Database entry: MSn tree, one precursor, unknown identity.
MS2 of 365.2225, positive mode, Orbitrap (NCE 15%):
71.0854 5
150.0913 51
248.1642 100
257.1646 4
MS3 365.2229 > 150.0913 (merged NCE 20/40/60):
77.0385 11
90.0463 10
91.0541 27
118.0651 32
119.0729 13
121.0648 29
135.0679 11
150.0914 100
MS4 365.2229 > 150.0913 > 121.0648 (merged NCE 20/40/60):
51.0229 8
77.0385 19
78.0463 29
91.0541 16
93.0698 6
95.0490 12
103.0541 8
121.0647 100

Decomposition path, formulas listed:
C23H29N2O2+ -(C14H17NO)-> C9H12NO+ -(CH3N)-> C8H9O+
What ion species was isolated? [M+H]+. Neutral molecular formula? C23H28N2O2. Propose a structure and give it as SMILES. O=C(NCC(c1ccc(OC)cc1)c1c[nH]c2ccccc12)C(CC)CC.
